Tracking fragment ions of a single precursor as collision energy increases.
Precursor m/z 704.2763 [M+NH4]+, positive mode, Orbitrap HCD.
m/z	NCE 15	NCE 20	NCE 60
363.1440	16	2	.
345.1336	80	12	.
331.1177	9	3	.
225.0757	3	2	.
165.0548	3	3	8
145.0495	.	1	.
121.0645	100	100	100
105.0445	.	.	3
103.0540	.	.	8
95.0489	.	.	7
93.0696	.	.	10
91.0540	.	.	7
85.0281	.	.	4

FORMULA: C31H42O17
NAME: Excelside b
SMILES: CC=C1C(OC2OC(COC3OC(CO)C(O)C(O)C3O)C(O)C(O)C2O)OC=C(C(=O)OC)C1CC(=O)OCCc1ccc(O)cc1
